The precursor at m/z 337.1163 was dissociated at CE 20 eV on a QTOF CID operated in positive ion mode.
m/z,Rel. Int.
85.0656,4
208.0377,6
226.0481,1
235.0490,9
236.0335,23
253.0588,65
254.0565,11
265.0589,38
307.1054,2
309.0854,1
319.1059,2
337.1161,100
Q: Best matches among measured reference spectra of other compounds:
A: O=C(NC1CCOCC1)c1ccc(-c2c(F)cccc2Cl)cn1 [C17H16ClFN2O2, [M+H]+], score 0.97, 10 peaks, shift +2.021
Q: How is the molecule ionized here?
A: [M+H]+
Q: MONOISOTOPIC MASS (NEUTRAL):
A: 336.1086
Q: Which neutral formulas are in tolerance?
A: C17H15F3N2O2 (+1.4 ppm), C13H22FN2O3PS (+5.2 ppm), C13H21ClF4O3 (-7.5 ppm), C9H17ClN8O4 (+8.6 ppm); 81 CHNOPSFCl formulas within 10 ppm
Q: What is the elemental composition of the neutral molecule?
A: C17H15F3N2O2
Q: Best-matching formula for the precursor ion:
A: C17H16F3N2O2+
Q: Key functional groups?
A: amide, benzene ring, pyridine, aryl fluoride
Q: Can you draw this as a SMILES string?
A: O=C(NC1CCOCC1)c1ccc(-c2ccc(F)c(F)c2F)cn1
Q: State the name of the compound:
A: N-(oxan-4-yl)-5-(2,3,4-trifluorophenyl)pyridine-2-carboxamide
